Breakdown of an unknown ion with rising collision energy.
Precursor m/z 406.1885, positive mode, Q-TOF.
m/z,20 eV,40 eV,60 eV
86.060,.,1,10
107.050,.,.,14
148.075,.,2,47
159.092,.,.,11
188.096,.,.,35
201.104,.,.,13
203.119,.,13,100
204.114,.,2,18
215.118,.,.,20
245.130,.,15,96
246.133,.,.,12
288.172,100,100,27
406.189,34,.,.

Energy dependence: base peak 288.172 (C16H22N3O2+) at low CE -> 203.119 (C12H15N2O+) at high CE.
- How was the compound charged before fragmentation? [M+H]+
- For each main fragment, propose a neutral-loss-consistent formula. 288.172 C16H22N3O2+; 245.130 C14H17N2O2+; 215.118 C13H15N2O+; 203.119 C12H15N2O+; 201.104 C12H13N2O+; 159.092 C10H11N2+; 148.075 C9H10NO+; 107.050 C7H7O+
- From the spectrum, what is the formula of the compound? C22H23N5O3
- What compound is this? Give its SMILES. COc1cccc(-n2nc(C)c(C3COCCN3C(=O)c3ccc(C#N)[nH]3)c2C)c1
